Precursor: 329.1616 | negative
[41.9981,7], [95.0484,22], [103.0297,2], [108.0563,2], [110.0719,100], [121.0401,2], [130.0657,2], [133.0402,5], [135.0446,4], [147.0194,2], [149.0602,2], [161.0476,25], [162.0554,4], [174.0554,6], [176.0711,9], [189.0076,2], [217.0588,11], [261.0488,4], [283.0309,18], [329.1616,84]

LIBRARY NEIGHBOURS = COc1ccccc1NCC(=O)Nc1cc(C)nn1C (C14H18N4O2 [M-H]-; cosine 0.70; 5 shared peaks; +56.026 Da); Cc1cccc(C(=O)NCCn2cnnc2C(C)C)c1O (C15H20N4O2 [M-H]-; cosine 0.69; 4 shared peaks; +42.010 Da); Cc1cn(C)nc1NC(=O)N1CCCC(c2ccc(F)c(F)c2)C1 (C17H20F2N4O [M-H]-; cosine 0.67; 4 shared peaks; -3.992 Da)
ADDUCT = [M-H]-
FORMULA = C17H22N4O3
DIAGNOSTIC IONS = 41.9981 = cyanate
GROUPS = methoxy, urea, benzene ring, pyrazole
SMILES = COc1cc2c(cc1OC)CN(C(=O)Nc1cc(C)nn1C)CC2
NAME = N-(1,3-dimethyl-1H-pyrazol-5-yl)-6,7-dimethoxy-1,2,3,4-tetrahydroisoquinoline-2-carboxamide
INSTRUMENT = Orbitrap ID-X
COLLISION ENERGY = NCE 20/30/60 merged
